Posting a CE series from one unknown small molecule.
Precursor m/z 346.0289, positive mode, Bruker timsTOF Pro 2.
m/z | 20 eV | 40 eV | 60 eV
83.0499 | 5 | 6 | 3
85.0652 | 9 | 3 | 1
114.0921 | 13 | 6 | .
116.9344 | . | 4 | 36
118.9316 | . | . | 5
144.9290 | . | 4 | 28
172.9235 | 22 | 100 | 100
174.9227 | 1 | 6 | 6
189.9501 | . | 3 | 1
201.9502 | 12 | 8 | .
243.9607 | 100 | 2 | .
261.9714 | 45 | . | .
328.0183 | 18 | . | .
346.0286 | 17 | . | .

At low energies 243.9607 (C8H7BrNO3+) dominates the spectrum; 172.9235 (C5H2BrO2+) does so at high energies.
Adduct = [M+H]+
Fragments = 328.0183 C13H15BrNO4+, 261.9714 C8H9BrNO4+, 243.9607 C8H7BrNO3+, 201.9502 C6H5BrNO2+, 172.9235 C5H2BrO2+, 144.9290 C4H2BrO+, 116.9344 C3H2Br+, 114.0921 C6H12NO+
Formula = C13H16BrNO5
Smiles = O=C(O)CCN(C(=O)c1coc(Br)c1)C1CCOCC1
